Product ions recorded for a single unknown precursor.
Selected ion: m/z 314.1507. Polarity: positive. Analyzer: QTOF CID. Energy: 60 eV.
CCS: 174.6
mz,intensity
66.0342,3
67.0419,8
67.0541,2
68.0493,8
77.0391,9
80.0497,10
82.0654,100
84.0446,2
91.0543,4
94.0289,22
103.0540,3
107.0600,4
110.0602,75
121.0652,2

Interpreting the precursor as [M+H]+ gives M = 314.1507 - 1.0073, i.e. 313.1434 Da.
Formula: C17H19N3O3, +2.5 ppm, RDBE 10 (one of 34 candidates at 10 ppm).
Annotated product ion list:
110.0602 C6H8NO+, loss of C11H12N2O2
107.0600 C6H7N2+, loss of C11H13NO3
94.0289 C5H4NO+, loss of C12H16N2O2
91.0543 C7H7+, loss of C10H13N3O3
82.0654 C5H8N+, loss of C12H12N2O3
80.0497 C5H6N+, loss of C12H14N2O3
77.0391 C6H5+, loss of C11H15N3O3; phenyl
68.0493 C4H6N+, loss of C13H14N2O3
67.0419 C4H5N+, loss of C13H15N2O3
These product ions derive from O=C(NC1CC(=O)N(CCOc2ccccc2)C1)c1ccc[nH]1, molecular formula C17H19N3O3.
